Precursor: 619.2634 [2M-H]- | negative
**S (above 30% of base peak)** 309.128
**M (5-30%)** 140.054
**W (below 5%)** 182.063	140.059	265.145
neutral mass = 310.1351
formula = C15H22N2O3S
precursor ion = C30H43N4O6S2-
fragments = 140.054 C7H10NS-
groups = carboxylic acid; amide; thiazole
name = 1-(2-tert-butyl-1,3-thiazole-5-amido)cyclohexane-1-carboxylic acid
smiles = CC(C)(C)c1ncc(C(=O)NC2(C(=O)O)CCCCC2)s1
instrument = Bruker timsTOF Pro 2
collision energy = 20/40/60 eV combined
ccs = 253.0
